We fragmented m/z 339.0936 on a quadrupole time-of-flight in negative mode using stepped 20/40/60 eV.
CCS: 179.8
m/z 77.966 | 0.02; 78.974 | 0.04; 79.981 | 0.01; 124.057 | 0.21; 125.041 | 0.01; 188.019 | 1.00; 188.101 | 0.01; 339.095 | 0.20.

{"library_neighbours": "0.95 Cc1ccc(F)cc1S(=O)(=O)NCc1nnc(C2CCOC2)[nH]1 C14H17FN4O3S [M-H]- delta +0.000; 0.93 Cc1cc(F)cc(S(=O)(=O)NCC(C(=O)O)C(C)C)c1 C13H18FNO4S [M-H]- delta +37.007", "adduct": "[M-H]-", "candidate_formulas": "C14H17FN4O3S (+1.0 ppm), C11H16ClF3N6O (-5.1 ppm), C12H17ClN8S (+6.9 ppm); 89 CHNOPSFCl formulas within 10 ppm", "formula": "C14H17FN4O3S", "smiles": "Cc1c(F)cccc1S(=O)(=O)NCc1nnc(C2CCOC2)[nH]1"}
